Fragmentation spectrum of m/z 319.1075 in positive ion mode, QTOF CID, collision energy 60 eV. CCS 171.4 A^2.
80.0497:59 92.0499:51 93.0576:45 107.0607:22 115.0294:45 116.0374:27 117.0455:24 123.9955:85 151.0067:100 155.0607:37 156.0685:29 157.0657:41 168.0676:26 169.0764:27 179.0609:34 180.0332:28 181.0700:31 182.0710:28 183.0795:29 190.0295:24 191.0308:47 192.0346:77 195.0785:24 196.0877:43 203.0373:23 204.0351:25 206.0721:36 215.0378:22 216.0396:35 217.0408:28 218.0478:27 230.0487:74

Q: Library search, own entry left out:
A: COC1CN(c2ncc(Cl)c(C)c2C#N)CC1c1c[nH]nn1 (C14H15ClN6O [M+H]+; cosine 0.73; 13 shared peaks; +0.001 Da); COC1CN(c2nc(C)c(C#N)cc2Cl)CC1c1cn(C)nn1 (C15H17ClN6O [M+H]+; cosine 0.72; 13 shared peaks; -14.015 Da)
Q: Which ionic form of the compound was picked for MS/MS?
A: [M+H]+
Q: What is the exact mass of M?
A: 318.0996
Q: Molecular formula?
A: C14H15ClN6O
Q: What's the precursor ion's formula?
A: C14H16ClN6O+
Q: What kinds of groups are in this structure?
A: methoxy; nitrile; pyridine; pyrrolidine; aryl chloride
Q: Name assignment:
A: 5-chloro-6-[(3S,4S)-3-methoxy-4-(1H-1,2,3-triazol-4-yl)pyrrolidin-1-yl]-2-methylpyridine-3-carbonitrile
Q: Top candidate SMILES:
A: COC1CN(c2nc(C)c(C#N)cc2Cl)CC1c1c[nH]nn1
